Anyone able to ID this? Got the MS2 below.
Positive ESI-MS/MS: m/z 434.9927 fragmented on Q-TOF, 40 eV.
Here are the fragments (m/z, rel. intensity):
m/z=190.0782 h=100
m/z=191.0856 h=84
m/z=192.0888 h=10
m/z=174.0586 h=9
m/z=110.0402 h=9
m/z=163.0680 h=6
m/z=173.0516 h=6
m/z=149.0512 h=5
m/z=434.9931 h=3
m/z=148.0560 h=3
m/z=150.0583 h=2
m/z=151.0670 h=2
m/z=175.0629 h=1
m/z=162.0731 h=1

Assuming [M+H]+, subtracting the adduct gives 434.9927 - 1.0073 = 433.9854 Da for the neutral.
The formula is C17H12BrFN4O2S (+1.4 ppm, RDBE 13).
Major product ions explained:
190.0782 C10H9FN3+, loss of C7H4BrNO2S
173.0516 C10H6FN2+, loss of C7H7BrN2O2S
163.0680 C9H8FN2+, loss of C8H5BrN2O2S
The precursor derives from 3-bromo-5-cyano-N-[1-(4-fluorophenyl)-3-methyl-1H-pyrazol-5-yl]benzene-1-sulfonamide (C17H12BrFN4O2S), SMILES Cc1cc(NS(=O)(=O)c2cc(Br)cc(C#N)c2)n(-c2ccc(F)cc2)n1.
